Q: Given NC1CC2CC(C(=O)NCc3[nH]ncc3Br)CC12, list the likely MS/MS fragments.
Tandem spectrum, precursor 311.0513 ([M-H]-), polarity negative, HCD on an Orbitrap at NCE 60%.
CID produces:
m/z 41.9980 (Intensität 100) / 65.0139 (Intensität 12) / 67.0299 (Intensität 6) / 78.9183 (Intensität 62) / 98.0605 (Intensität 14) / 117.9290 (Intensität 8) / 126.0922 (Intensität 6) / 144.9399 (Intensität 94) / 151.0869 (Intensität 18) / 153.1025 (Intensität 86) / 173.9663 (Intensität 29).
